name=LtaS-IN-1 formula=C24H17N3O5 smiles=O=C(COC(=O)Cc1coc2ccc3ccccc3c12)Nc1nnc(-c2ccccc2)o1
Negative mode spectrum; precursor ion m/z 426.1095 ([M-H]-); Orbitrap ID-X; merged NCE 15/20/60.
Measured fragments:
> 30 %: 99.020 218.057
5–30 %: 145.040 161.035 426.109
≤ 5 %: 160.051
